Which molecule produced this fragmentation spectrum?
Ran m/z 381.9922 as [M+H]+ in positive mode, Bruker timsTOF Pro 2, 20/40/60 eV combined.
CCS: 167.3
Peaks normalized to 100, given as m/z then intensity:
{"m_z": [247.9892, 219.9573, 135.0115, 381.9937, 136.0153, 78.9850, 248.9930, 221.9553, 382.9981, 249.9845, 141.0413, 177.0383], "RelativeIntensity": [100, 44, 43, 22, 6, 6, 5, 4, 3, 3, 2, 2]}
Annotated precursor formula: C13H15BrF2NO3S+. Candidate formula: C13H14BrF2NO3S. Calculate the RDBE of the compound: 6. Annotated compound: 1-(5-bromo-6,8-difluoro-1,2,3,4-tetrahydroquinolin-1-yl)-2-methanesulfonylpropan-1-one. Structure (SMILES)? CC(C(=O)N1CCCc2c(Br)c(F)cc(F)c21)S(C)(=O)=O.
